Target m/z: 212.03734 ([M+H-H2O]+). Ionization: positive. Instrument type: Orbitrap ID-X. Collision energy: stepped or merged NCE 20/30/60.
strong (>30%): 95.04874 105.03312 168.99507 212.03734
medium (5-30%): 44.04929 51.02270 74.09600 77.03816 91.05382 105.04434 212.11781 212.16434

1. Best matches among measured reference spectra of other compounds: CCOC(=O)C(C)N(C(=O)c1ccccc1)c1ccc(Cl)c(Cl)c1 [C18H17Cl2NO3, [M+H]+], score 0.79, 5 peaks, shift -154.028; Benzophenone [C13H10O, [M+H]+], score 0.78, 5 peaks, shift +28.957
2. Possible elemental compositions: C9H11NO4S (-1.1 ppm), C10H4FN5O (+2.8 ppm), C6H9F2NO6 (+3.6 ppm); 8 CHNOPSFCl formulas within 5 ppm
3. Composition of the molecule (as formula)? C9H11NO4S
4. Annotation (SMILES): CN(C)S(=O)(=O)c1ccccc1C(=O)O
5. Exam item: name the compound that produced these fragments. 2-(dimethylsulfamoyl)benzoic acid
